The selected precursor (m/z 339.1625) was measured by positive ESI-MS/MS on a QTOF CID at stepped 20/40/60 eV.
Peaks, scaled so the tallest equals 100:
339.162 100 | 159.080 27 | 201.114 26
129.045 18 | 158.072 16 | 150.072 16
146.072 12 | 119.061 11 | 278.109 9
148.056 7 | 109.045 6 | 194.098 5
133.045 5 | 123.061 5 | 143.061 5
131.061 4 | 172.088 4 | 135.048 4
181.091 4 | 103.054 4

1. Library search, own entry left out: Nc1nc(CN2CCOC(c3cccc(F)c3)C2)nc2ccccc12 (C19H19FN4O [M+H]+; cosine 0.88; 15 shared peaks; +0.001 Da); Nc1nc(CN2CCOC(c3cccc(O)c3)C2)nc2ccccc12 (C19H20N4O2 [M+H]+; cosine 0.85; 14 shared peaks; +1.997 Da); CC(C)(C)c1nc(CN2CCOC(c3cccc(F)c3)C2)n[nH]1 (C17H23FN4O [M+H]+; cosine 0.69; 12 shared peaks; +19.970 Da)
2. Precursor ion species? [M+H]+
3. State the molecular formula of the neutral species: C19H19FN4O
4. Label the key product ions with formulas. 278.109 C17H13FN3+, 159.080 C11H11O+, 150.072 C9H9FN+, 148.056 C9H7FN+, 129.045 C8H5N2+
5. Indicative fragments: 109.045 = fluorobenzyl
6. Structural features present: tertiary amine; benzene ring; morpholine; pyrimidine; aryl fluoride
7. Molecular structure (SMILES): Nc1nc(CN2CCOC(c3ccc(F)cc3)C2)nc2ccccc12
